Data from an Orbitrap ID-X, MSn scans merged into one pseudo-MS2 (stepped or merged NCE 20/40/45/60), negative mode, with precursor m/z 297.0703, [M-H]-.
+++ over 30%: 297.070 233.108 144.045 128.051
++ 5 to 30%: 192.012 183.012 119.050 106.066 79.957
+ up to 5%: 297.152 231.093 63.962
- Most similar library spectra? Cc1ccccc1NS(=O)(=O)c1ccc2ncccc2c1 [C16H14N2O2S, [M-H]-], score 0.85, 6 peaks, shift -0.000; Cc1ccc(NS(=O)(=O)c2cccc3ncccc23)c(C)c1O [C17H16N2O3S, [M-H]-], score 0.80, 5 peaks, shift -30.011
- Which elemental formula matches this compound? C16H14N2O2S
- Identify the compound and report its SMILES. Cc1ccccc1NS(=O)(=O)c1cccc2ncccc12
